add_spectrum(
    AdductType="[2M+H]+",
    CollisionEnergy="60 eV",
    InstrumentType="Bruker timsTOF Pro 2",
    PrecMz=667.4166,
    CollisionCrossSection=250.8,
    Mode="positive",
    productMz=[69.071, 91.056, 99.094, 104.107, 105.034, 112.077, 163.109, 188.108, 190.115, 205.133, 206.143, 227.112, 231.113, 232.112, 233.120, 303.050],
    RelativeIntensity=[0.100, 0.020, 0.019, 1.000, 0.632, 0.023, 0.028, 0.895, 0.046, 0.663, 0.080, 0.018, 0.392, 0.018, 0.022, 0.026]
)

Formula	C18H27N3O3
Precursor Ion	C36H55N6O6+
Diagnostic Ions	105.034 = benzoyl
Smiles	CC(C)C(CO)NC(=O)NC1CCN(C(=O)c2ccccc2)CC1
